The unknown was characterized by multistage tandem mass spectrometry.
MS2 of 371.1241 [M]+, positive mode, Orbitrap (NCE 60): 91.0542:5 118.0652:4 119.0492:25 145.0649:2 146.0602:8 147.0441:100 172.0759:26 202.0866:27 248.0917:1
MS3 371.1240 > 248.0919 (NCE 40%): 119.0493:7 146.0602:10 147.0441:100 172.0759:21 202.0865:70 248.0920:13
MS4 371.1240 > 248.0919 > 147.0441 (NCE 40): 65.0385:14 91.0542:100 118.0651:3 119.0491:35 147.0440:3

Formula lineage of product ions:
C19H19N2O6+ -(C6H5NO2)-> C13H14NO4+ -(C4H7NO2)-> C9H7O2+
1. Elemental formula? C19H19N2O6+
2. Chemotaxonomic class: Organic acids and derivatives > Carboxylic acids and derivatives > Amino acids, peptides, and analogues
3. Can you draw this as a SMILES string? O=C(C=Cc1ccc(O)cc1)NC(CC[n+]1cccc(C(=O)O)c1)C(=O)O
